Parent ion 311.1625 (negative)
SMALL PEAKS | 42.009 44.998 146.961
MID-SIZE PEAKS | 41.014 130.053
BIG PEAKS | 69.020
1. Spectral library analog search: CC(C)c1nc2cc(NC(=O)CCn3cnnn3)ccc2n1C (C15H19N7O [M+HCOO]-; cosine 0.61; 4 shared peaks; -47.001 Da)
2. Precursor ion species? [M-H]-
3. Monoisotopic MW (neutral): 312.1699
4. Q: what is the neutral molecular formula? C16H20N6O
5. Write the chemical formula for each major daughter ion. 130.053 C8H6N2-, 69.020 CHN4-
6. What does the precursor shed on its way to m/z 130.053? C8H13N4O
7. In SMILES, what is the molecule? CC(C)n1ccc2c(NC(=O)CCCn3cnnn3)cccc21
8. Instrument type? Orbitrap ID-X
9. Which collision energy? NCE 60%
